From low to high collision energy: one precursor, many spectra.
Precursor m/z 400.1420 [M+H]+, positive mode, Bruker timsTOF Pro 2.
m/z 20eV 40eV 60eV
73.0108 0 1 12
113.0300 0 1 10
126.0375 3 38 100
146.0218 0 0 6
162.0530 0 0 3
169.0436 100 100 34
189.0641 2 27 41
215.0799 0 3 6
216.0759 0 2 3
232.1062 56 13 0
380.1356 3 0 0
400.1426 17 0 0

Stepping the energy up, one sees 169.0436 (C7H9N2OS+) lose its lead to 126.0375 (C6H8NS+).
formula	C17H20F3N5OS
name	N-[2-(5-methyl-1,3-thiazol-2-yl)ethyl]-4-[5-(trifluoromethyl)pyridin-2-yl]piperazine-1-carboxamide
smiles	Cc1cnc(CCNC(=O)N2CCN(c3ccc(C(F)(F)F)cn3)CC2)s1
